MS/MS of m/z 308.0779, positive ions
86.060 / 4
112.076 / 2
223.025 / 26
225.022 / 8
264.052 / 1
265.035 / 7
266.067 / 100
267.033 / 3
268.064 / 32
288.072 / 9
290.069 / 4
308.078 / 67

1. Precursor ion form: [M+H]+
2. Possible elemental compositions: C12H13ClF3N3O (+2.3 ppm), C12H16ClF2N3S (-5.0 ppm), C12H15F2NO4S (+5.3 ppm), C9H17ClF3N3OS (-8.7 ppm), C11H15ClFN3O4 (-9.4 ppm); 56 CHNOPSFCl formulas within 10 ppm
3. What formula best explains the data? C12H13ClF3N3O
4. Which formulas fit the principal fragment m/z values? 288.072 C12H13ClF2N3O+, 266.067 C10H12ClF3N3+, 265.035 C10H9ClF3N2O+, 223.025 C8H7ClF3N2+, 86.060 C4H8NO+
5. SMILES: CC(=O)N1CCN(c2ncc(C(F)(F)F)cc2Cl)CC1
6. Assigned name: 1-{4-[3-chloro-5-(trifluoromethyl)pyridin-2-yl]piperazin-1-yl}ethan-1-one
7. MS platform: Bruker timsTOF Pro 2
8. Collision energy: 20 eV
9. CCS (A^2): 162.4
